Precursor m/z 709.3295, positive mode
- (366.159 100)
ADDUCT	[2M+Na]+
FORMULA	C19H22FN3O2
FRAGMENTS	366.159 C19H22FN3NaO2+
INSTRUMENT	Bruker timsTOF Pro 2
COLLISION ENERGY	20 eV
CCS	261.6
